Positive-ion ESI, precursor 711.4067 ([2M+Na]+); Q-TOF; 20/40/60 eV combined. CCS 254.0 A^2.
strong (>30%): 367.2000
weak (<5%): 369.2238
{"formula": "C20H28N2O3", "fragments": "367.2000 C20H28N2NaO3+"}
